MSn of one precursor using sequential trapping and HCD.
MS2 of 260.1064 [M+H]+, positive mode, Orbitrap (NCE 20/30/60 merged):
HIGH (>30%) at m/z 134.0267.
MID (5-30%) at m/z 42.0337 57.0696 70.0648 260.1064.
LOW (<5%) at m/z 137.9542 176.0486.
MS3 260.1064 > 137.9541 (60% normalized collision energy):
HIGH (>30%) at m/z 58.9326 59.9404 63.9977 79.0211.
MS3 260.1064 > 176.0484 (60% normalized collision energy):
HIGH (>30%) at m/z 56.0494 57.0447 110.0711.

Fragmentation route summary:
C10H18N3O3S+ -(C5H8O)-> C5H10N3O2S+
Q: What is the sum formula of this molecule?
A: C10H17N3O3S
Q: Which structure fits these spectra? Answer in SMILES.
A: CC(C)(C)c1nc(CN2CCCS2(=O)=O)no1
